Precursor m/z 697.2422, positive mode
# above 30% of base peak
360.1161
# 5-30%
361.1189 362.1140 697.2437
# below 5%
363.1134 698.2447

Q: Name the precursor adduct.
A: [2M+Na]+
Q: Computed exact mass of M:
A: 337.1260
Q: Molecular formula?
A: C16H20FN3O2S
Q: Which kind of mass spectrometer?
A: Bruker timsTOF Pro 2
Q: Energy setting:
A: 20 eV
Q: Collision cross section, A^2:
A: 257.1
